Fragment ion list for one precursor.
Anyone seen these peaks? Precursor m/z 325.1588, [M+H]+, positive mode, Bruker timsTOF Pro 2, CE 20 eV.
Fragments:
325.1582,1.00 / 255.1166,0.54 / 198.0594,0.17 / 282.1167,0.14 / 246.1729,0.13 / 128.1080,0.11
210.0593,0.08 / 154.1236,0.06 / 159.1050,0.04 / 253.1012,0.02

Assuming [M+H]+, what neutral mass results? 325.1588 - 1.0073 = 324.1515 Da.
Accurate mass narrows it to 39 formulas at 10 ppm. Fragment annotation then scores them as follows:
C14H18F2N6O +1.6 ppm, 90%
C16H24N2O3S +2.3 ppm, 100%
C10H25N6O2PS +5.5 ppm, 94%
C9H21FN8O2S +7.1 ppm, 100%
C13H26Cl2N4O +9.7 ppm, 97%
Fragment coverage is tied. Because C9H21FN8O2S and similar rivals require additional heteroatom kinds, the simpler C16H24N2O3S is chosen (+2.3 ppm; RDBE 6).
Explained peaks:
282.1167 C14H20NO3S+, loss of C2H5N
255.1166 C12H19N2O2S+, loss of C4H6O
246.1729 C15H22N2O+, loss of CH3O2S
210.0593 C10H12NO2S+, loss of C6H13NO
198.0594 C9H12NO2S+, loss of C7H13NO
154.1236 C9H16NO+, loss of C7H9NO2S
128.1080 C7H14NO+, loss of C9H11NO2S
Annotation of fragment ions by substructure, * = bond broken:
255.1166 *N1CCCN(c2ccccc2S(C)(=O)=O)CC1
246.1729 *c1ccccc1N1CCCN(C(=O)C(C)C)CC1
154.1236 *CCCN(CC*)C(=O)C(C)C
Pretty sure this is c1ccc(S(C)(=O)=O)c(N2CCCN(C(=O)C(C)C)CC2)c1 - formula checks out as C16H24N2O3S.
